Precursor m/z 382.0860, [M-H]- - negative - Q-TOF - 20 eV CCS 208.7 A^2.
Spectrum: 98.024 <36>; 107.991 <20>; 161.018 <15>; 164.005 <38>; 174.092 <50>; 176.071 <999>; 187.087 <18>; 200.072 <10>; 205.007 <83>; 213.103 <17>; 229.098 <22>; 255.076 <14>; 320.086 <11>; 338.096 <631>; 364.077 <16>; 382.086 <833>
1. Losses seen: CO2 (carbon dioxide) to 338.096
2. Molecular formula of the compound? C19H17N3O4S
3. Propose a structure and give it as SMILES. O=C(O)C1Cc2ccccc2CN1C(=O)CCc1nc(-c2ccsc2)no1
